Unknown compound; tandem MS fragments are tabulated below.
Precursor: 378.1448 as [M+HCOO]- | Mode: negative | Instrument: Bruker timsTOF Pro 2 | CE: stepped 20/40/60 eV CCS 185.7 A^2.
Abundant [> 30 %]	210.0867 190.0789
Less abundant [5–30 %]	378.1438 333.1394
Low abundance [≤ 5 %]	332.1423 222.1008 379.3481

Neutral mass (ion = [M+HCOO]-): 378.1448 - 44.9982 = 333.1466 Da.
Entry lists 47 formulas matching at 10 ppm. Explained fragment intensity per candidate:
C15H19F4N3O +0.5 ppm, 99%
C15H20ClN7 -0.8 ppm, 99%
C20H19N3O2 -3.4 ppm, 99%
C13H19N9S -5.4 ppm, 99%
Product-ion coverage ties C15H19F4N3O with C15H20ClN7; formula assigned as C15H19F4N3O (+0.5 ppm, RDBE 6).
Assign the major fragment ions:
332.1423 C15H18F4N3O-, loss of formic acid from the adduct (CH2O2)
210.0867 C7H11F3N3O-, loss of C9H9FO2
Substructures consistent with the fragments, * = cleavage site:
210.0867 *NC(=O)NC1CCN(CC(F)(F)F)C1
Top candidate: 1-[2-(2-fluorophenyl)ethyl]-3-[1-(2,2,2-trifluoroethyl)pyrrolidin-3-yl]urea, C15H19F4N3O, SMILES O=C(NCCc1ccccc1F)NC1CCN(CC(F)(F)F)C1
